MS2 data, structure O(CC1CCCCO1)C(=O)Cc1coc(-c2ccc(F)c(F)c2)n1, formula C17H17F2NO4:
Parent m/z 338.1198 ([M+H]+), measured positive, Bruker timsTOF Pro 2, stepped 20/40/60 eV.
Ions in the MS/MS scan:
79.0543, 253 | 81.0699, 871 | 99.0807, 902 | 139.0358, 999 | 166.0467, 216 | 194.0419, 265 | 222.0365, 274 | 338.1200, 794
